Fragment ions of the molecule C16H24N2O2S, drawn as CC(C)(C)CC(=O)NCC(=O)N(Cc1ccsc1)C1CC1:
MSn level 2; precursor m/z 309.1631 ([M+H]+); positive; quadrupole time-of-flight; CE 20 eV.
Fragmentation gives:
Masse 97.0116 Int. 100
Masse 154.0692 Int. 79
Masse 211.0907 Int. 29
Masse 156.1027 Int. 20
Masse 252.1062 Int. 15
Masse 128.1079 Int. 7
Masse 99.0815 Int. 7
Masse 126.0380 Int. 4
Masse 309.1636 Int. 4
Masse 213.0721 Int. 2
CCS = 176.3
